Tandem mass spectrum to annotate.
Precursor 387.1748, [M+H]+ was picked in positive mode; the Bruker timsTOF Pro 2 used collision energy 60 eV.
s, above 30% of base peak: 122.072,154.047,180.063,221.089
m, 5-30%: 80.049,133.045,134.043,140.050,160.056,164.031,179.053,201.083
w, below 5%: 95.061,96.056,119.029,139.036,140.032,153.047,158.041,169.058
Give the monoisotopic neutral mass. 386.1667. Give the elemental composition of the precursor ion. C19H21F2N6O+. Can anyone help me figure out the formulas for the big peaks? 221.089 C12H11F2N2+; 122.072 C6H8N3+; 96.056 C4H6N3+; 95.061 C5H7N2+; 80.049 C5H6N+. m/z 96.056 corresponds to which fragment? C4H6N3+. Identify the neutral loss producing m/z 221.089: C7H10N4O. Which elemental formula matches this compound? C19H20F2N6O. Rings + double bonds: 12. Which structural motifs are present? amide; benzene ring; pyrazole; pyrimidine; aryl fluoride. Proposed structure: Cc1nn(-c2ccc(F)cc2F)c(C)c1CC(=O)NCCNc1ncccn1.
